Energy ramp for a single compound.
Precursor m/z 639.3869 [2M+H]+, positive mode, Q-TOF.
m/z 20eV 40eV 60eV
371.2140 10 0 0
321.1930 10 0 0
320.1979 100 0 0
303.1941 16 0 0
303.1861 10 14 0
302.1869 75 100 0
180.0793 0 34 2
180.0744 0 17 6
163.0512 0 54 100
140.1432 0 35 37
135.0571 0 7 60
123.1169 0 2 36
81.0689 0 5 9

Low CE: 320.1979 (C17H26N3O3+) most intense. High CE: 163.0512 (C8H7N2O2+) most intense.
Q: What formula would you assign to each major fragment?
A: 320.1979 C17H26N3O3+, 302.1869 C17H24N3O2+, 163.0512 C8H7N2O2+, 140.1432 C9H18N+, 135.0571 C7H7N2O+, 123.1169 C9H15+
Q: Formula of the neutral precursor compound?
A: C17H25N3O3
Q: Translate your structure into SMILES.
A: CC(O)(CNC(=O)CNC(=O)c1cccnc1)C1CCCCC1
